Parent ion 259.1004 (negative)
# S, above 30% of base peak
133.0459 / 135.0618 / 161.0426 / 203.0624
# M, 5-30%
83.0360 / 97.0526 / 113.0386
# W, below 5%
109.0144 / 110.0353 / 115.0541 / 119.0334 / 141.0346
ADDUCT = [M-H]-
CANDIDATE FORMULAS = C5H15ClF2N8 (+0.2 ppm), C13H13FN4O (+1.3 ppm), C9H18F2O6 (+2.0 ppm), C8H16N6O2S (+8.2 ppm); 19 CHNOPSFCl formulas within 10 ppm
FORMULA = C13H13FN4O
FRAGMENTS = 161.0426 C10H6FO-; 141.0346 C10H5O-; 135.0618 C9H8F-; 133.0459 C9H6F-; 113.0386 C9H5-; 83.0360 C2H3N4-
RDBE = 9
SMILES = C(=O)(Nc1nncn1C)C1CC1c1ccc(F)cc1
INSTRUMENT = Bruker timsTOF Pro 2
COLLISION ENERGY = 40 eV
CCS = 164.6
